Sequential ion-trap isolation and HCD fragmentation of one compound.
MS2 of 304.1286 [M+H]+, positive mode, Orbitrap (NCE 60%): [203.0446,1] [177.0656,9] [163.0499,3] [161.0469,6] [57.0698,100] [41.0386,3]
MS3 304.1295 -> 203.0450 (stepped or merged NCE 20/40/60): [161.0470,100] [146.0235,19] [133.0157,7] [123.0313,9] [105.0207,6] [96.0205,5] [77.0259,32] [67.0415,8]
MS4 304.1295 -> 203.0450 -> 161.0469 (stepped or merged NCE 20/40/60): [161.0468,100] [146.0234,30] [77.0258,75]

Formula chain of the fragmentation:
C15H18N3O4+ -(C5H11NO)-> C10H7N2O3+ -(CNO)-> C9H7NO2+
Which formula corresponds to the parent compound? C15H17N3O4
SMILES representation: CC(C)(C)C(=O)Nc1nnc(-c2ccc3c(c2)OCCO3)o1
